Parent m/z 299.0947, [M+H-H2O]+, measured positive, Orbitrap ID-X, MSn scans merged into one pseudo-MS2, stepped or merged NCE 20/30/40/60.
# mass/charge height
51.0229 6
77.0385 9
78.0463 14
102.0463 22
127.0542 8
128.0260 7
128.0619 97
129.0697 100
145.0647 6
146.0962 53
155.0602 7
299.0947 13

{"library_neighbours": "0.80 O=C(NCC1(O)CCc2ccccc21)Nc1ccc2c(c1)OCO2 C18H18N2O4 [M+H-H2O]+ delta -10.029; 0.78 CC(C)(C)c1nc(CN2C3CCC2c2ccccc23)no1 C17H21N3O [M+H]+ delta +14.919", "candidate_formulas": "C14H20O6S (-0.2 ppm), C17H17ClN2O2 (+0.4 ppm), C7H15ClF2N8O2 (+1.7 ppm), C15H13FN4O3 (+2.6 ppm), C15H21FO2S2 (+4.1 ppm); 27 CHNOPSFCl formulas within 5 ppm", "formula": "C17H17ClN2O2", "fragments": "146.0962 C10H12N+; 129.0697 C10H9+; 128.0619 C10H8+", "smiles": "O=C(NCC1(O)CCc2ccccc21)Nc1ccccc1Cl"}
